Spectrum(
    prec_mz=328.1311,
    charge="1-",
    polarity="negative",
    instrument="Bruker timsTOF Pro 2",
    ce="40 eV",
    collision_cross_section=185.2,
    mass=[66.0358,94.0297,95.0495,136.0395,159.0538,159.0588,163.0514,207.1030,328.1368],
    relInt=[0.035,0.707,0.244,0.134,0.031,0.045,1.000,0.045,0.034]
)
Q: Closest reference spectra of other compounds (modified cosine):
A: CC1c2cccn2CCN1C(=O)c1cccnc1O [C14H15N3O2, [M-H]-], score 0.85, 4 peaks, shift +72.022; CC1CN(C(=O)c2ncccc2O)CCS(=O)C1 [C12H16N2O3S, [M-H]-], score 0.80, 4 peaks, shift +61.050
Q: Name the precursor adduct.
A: [M-H]-
Q: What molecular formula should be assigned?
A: C17H19N3O4
Q: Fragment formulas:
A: 159.0588 C9H7N2O-, 94.0297 C5H4NO-, 66.0358 C4H4N-
Q: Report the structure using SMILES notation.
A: n1cccc(O)c1C(=O)N1CCN(C(=O)c2cc(C)oc2C)CC1
